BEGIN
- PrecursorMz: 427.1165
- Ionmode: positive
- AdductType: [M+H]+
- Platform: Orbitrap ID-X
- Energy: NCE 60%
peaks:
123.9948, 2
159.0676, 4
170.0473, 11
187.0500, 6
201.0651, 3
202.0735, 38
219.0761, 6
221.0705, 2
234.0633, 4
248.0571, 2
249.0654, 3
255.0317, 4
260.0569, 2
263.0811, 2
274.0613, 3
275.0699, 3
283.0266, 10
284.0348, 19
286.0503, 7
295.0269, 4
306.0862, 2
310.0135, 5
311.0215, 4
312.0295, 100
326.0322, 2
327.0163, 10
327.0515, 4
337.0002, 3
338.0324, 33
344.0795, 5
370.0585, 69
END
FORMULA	C21H19ClN4O4
SMILES	COc1cc2nccc(Oc3ccc(NC(=O)NC4CC4)c(Cl)c3)c2cc1C(N)=O
NAME	Lenvatinib
